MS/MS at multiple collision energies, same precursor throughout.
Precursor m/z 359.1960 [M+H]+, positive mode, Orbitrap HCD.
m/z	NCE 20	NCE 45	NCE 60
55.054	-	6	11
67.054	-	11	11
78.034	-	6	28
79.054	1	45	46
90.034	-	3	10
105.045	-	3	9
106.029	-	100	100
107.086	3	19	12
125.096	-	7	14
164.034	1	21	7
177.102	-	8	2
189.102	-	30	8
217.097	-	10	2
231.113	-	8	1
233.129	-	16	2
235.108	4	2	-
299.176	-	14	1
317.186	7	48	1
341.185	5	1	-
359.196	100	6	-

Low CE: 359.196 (C20H27N2O4+) most intense. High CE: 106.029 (C6H4NO+) most intense.
FORMULA	C20H26N2O4
SMILES	COC(=O)c1ccnc(C(=O)N2CC(C)(C)OC3(CC4CCC3C4)C2)c1
